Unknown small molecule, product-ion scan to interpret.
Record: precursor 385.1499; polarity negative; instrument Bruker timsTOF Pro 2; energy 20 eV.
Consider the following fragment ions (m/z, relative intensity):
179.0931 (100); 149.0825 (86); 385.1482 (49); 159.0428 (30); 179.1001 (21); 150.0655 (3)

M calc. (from [M+HCOO]-): 385.1499 - 44.9982 = 340.1517 Da
Taking C16H19F3N4O from the 49 candidates at 10 ppm (+1.8 ppm error, RDBE 8).
Main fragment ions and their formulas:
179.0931 C8H11N4O-, loss of C9H9F3O2
159.0428 C8H6F3-, loss of C9H14N4O3
150.0655 C7H8N3O-, loss of C10H12F3NO2
149.0825 C7H9N4-, loss of C10H11F3O3
Match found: C16H19F3N4O / CC(NC(=O)NCC(c1ccccc1)C(F)(F)F)c1cnn(C)c1
Record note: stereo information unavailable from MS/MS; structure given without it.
